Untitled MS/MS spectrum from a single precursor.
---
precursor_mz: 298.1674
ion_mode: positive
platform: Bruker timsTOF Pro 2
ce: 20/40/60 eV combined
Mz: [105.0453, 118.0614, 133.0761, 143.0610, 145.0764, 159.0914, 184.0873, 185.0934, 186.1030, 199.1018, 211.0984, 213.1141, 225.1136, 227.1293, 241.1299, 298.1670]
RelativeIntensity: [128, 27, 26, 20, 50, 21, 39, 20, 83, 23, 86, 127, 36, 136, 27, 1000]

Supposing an [M+H]+ ion, M works out to 298.1674 - 1.0073 = 297.1601 Da.
Only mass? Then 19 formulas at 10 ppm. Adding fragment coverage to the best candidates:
C14H24N3O2P -1.6 ppm, 55%
C16H19N5O +3.9 ppm, 89%
C8H23N7O3S +6.1 ppm, 65%
C11H19F4N5 +8.3 ppm, 45%
C15H23NO5 +8.4 ppm, 49%
Fragment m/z 145.0764 (C9H9N2+) is derivable from C16H19N5O only; C8H23N7O3S lacks the atoms for it.
The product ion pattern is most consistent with C16H19N5O (mass error +3.9 ppm, RDBE 10).
Diagnostic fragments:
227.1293 C13H15N4+, loss of C3H5NO
225.1136 C13H13N4+, loss of C3H7NO
213.1141 C12H13N4+, loss of C4H7NO
211.0984 C12H11N4+, loss of C4H9NO
186.1030 C11H12N3+, loss of C5H8N2O
184.0873 C11H10N3+, loss of C5H10N2O
145.0764 C9H9N2+, loss of C7H11N3O
105.0453 C6H5N2+, loss of C10H15N3O
Annotated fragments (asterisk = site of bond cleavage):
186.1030 *c1nc(-c2ccncc2)nc(C)c1C
184.0873 *c1nc(-c2ccncc2)nc(C)c1C
105.0453 *c1nc(*)c(C)c(C)n1
We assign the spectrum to 4-[5,6-dimethyl-2-(pyridin-4-yl)pyrimidin-4-yl]-1-methylpiperazin-2-one, formula C16H19N5O, SMILES c1(-c2nc(C)c(C)c(N3CCN(C)C(=O)C3)n2)ccncc1.
